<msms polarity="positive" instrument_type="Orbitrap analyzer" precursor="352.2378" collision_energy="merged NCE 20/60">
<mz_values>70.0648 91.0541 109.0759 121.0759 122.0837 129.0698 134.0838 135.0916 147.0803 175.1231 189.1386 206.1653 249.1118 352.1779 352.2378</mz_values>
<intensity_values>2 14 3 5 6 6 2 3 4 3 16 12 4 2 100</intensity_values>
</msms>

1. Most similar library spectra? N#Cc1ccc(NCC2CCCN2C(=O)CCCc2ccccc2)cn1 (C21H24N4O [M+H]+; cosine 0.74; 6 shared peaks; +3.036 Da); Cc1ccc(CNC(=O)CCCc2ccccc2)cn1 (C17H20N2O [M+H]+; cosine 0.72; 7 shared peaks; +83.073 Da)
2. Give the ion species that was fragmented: [M+H]+
3. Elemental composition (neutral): C22H29N3O
4. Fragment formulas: 206.1653 C12H20N3+, 189.1386 C12H17N2+, 175.1231 C11H15N2+, 147.0803 C10H11O+, 129.0698 C10H9+, 122.0837 C7H10N2+, 121.0759 C7H9N2+, 91.0541 C7H7+
5. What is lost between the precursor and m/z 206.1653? C10H10O
6. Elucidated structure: Cc1cc(N2CCC(CNC(=O)CCCc3ccccc3)CC2)ccn1
